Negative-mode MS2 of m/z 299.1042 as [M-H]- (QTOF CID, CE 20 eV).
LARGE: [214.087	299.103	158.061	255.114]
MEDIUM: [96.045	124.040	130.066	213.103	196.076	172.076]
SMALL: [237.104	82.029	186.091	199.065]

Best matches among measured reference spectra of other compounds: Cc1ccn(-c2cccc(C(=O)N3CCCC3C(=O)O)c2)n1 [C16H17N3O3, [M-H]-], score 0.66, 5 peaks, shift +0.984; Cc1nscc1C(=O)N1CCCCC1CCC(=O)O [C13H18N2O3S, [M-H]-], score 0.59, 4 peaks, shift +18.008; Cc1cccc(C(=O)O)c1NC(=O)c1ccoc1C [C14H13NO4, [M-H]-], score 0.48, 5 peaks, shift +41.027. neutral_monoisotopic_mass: 300.1110. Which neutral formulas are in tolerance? C16H16N2O4 (+1.6 ppm), C10H18F2N2O6 (-6.1 ppm), C16H17ClN4 (-9.0 ppm); 43 CHNOPSFCl formulas within 10 ppm. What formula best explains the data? C16H16N2O4. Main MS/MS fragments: 255.114 C15H15N2O2-, 214.087 C13H12NO2-, 158.061 C10H8NO-. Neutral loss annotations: CO2 (carbon dioxide) to 255.114. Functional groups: carboxylic acid; amide; benzene ring. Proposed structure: Cc1nc(C)c(C(=O)N2Cc3ccccc3CC2C(=O)O)o1.
